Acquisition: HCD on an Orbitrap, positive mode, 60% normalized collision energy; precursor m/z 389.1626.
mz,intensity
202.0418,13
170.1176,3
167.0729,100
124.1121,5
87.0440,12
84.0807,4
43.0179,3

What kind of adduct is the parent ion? [M+H]+. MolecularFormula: C21H25ClN2O3. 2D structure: c1cc(Cl)ccc1C(OC1CCN(CCCC(=O)O)CC1)c1ccccn1. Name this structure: Bepotastine.
